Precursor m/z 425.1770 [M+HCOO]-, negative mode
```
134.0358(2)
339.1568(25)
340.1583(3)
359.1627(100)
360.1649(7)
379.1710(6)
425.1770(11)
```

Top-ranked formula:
C17H22F2N6O2
Elucidated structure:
Cn1cc(C(=O)NCC2CCN(C(=O)c3ccnn3CC(F)F)CC2)cn1
Which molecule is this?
N-({1-[1-(2,2-difluoroethyl)-1H-pyrazole-5-carbonyl]piperidin-4-yl}methyl)-1-methyl-1H-pyrazole-4-carboxamide
Which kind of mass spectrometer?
Bruker timsTOF Pro 2
Which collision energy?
20 eV
Collision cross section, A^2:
202.9
